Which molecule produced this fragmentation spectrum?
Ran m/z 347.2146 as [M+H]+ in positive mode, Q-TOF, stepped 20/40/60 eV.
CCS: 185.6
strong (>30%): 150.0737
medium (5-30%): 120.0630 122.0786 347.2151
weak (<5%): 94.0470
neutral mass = 346.2068
precursor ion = C17H29F2N2O3+
fragments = 150.0737 C6H10F2NO+, 122.0786 C5H10F2N+, 120.0630 C5H8F2N+, 94.0470 C3H6F2N+
formula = C17H28F2N2O3
rdbe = 4
groups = amide; tertiary amine; morpholine
name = 4-(2,2-difluoroethyl)-N-{3-ethoxyspiro[3.4]octan-1-yl}morpholine-3-carboxamide
smiles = CCOC1CC(NC(=O)C2COCCN2CC(F)F)C12CCCC2
